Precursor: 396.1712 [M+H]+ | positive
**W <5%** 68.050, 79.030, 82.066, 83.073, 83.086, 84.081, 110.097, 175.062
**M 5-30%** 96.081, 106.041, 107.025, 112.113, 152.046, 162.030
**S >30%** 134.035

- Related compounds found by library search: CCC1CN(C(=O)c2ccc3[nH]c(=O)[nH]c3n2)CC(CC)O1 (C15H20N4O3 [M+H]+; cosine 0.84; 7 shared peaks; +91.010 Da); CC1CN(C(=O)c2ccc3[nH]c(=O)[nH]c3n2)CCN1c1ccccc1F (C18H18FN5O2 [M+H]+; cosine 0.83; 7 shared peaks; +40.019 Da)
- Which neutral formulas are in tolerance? C17H25N5O4S (+3.0 ppm), C16H27ClFN3O5 (+4.0 ppm), C12H25F4N5O3S (+6.3 ppm), C13H27ClN7O3P (+9.5 ppm); 100 CHNOPSFCl formulas within 10 ppm
- Best-fit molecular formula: C17H25N5O4S
- Fragment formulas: 162.030 C7H4N3O2+; 134.035 C6H4N3O+; 112.113 C7H14N+; 106.041 C5H4N3+; 96.081 C6H10N+
- SMILES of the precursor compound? CCS(=O)(=O)N1CCC(C(C)N(C)C(=O)c2ccc3[nH]c(=O)[nH]c3n2)CC1
- Best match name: N-{1-[1-(ethanesulfonyl)piperidin-4-yl]ethyl}-N-methyl-2-oxo-1H,2H,3H-imidazo[4,5-b]pyridine-5-carboxamide
- Instrument: Bruker timsTOF Pro 2
- Which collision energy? 60 eV
- Collision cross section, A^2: 187.2
